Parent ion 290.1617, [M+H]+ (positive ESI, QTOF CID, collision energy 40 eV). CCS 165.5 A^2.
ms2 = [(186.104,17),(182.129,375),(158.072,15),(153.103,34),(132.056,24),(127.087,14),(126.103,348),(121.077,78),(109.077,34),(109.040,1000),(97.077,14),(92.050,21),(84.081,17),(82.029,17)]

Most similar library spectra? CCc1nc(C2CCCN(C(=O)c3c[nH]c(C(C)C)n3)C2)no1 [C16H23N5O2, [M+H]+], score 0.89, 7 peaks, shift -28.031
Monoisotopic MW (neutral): 289.1539
Formula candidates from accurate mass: C9H22F3N5S (-1.3 ppm), C14H19N5O2 (+1.9 ppm), C11H23ClF3N3 (+4.0 ppm), C8H21F2N5O4 (-6.0 ppm); 12 CHNOPSFCl formulas within 10 ppm
Write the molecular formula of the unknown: C14H19N5O2
Which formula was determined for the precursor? C14H20N5O2+
Structure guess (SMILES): CCc1nc(C2CCCN(C(=O)c3cn[nH]c3C)C2)no1
